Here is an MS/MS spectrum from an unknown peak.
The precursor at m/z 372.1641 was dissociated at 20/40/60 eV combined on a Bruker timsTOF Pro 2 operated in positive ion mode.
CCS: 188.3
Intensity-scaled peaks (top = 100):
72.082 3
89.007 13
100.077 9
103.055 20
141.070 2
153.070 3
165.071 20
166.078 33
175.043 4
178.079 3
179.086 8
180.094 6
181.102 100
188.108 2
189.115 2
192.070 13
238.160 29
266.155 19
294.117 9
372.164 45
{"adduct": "[M+H]+", "fragments": "238.160 C17H20N+; 181.102 C14H13+; 166.078 C13H10+", "formula": "C21H25NO3S", "rdbe": "10", "smiles": "c1cccc(C(CNC(=O)C(C)(C)S(=O)(=O)C2CC2)c2ccccc2)c1"}
